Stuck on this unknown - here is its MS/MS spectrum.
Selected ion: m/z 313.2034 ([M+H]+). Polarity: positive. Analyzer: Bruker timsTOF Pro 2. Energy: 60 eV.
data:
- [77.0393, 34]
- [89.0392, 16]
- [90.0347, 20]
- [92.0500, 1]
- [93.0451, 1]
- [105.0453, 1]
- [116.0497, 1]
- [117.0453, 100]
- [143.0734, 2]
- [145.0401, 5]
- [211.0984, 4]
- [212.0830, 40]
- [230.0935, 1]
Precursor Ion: C18H25N4O+
Diagnostic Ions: 77.0393 = phenyl
Formula: C18H24N4O
Groups: amide; benzene ring
Name: 5-cyclopropyl-1-phenyl-N,N-bis(propan-2-yl)-1H-1,2,4-triazole-3-carboxamide
Smiles: CC(C)N(C(=O)c1nc(C2CC2)n(-c2ccccc2)n1)C(C)C
